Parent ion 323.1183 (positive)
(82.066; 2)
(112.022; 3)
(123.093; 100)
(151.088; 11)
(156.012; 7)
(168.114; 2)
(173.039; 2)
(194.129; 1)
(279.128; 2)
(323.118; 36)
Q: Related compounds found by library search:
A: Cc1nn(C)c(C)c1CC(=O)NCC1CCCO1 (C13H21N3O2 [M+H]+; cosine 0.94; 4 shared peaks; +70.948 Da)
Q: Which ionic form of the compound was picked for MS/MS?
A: [M+H]+
Q: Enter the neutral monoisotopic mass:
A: 322.1100
Q: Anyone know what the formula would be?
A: C14H18N4O3S
Q: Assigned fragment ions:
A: 156.012 C6H6NO2S+; 151.088 C8H11N2O+; 123.093 C7H11N2+
Q: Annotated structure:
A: Cc1nn(C)c(C)c1CC(=O)NC(C)c1ncc(C(=O)O)s1
Q: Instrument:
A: Bruker timsTOF Pro 2
Q: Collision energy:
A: stepped 20/40/60 eV
Q: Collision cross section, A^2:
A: 176.2
